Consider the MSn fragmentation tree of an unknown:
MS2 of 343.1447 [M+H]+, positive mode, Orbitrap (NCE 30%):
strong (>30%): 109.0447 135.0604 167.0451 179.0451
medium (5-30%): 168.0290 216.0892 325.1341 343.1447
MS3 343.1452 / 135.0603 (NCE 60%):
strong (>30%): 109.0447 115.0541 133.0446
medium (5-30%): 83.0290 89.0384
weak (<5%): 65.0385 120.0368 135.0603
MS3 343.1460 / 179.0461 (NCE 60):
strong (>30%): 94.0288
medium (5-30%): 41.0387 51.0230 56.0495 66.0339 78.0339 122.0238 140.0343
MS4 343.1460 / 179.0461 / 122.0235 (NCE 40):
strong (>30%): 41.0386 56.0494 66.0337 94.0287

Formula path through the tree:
C19H20FN2O3+, minus C10H12N2O3 gives C9H8F+
C19H20FN2O3+, minus C11H13F gives C8H7N2O3+, minus C2H3NO gives C6H4NO2+
{"formula": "C19H19FN2O3", "smiles": "O=C(O)c1cccc(C(=O)N2CCCCC2Cc2ccc(F)cc2)n1"}
